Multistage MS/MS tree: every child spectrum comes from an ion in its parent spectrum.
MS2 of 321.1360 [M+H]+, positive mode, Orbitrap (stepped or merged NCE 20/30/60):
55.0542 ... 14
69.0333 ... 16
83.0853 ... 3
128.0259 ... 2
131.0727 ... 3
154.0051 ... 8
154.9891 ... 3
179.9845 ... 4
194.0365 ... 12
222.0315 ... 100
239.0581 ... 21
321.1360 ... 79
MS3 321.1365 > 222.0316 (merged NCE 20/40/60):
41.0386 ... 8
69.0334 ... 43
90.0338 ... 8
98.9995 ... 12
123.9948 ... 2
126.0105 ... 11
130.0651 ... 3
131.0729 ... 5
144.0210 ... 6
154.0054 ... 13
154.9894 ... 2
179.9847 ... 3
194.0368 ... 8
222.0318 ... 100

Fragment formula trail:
C17H22ClN2O2+ -(C6H13N)-> C11H9ClNO2+
Formula	C17H21ClN2O2
Smiles	c1(NC(=O)C2CC2)ccc(Cl)c(C(=O)NC2CCCCC2)c1
Name	2-chloro-N-cyclohexyl-5-[(cyclopropylcarbonyl)amino]benzamide
